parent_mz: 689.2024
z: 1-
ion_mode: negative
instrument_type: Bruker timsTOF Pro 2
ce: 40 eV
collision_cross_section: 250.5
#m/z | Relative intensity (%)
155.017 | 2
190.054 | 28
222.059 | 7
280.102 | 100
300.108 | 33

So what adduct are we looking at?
[2M-H]-
Q: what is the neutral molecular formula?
C15H20FNO5S
Ion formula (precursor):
C30H39F2N2O10S2-
Which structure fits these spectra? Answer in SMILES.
COC1CC(CCNS(=O)(=O)c2cc(C)cc(C(=O)O)c2F)C1
